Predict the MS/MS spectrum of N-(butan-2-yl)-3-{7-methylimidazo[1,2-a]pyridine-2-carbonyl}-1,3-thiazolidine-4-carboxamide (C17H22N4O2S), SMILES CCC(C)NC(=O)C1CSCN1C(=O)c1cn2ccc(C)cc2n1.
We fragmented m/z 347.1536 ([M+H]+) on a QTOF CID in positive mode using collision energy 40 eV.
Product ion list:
131.061 62 C8H7N2+
159.056 999 C9H7N2O+
177.067 29
246.071 24 C12H12N3OS+
Collision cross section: 183.0
